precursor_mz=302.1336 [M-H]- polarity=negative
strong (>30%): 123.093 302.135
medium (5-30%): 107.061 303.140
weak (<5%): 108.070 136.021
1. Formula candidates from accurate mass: C16H21N3OS (+1.1 ppm), C12H24ClF2NO3 (-1.3 ppm), C13H22FN3O2S (-2.6 ppm); 28 CHNOPSFCl formulas within 10 ppm
2. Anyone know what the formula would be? C16H21N3OS
3. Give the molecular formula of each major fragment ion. 136.021 C7H6NS-, 123.093 C7H11N2-, 107.061 C6H7N2-
4. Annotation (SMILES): CSc1ccc(CNC(=O)c2c(C)n[nH]c2C(C)C)cc1
5. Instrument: Bruker timsTOF Pro 2
6. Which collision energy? stepped 20/40/60 eV
7. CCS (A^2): 184.3
